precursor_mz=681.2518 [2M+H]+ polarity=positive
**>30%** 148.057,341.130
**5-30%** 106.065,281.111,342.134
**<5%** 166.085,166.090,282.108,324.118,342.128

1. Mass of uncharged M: 340.1223
2. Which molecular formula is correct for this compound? C19H17FN2O3
3. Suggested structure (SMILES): C(CC(=O)O)c1ccc(NC(=O)Cc2c[nH]c3ccc(F)cc23)cc1
4. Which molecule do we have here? 3-{4-[2-(5-fluoro-1H-indol-3-yl)acetamido]phenyl}propanoic acid
5. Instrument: Bruker timsTOF Pro 2
6. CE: 40 eV
7. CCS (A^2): 254.6
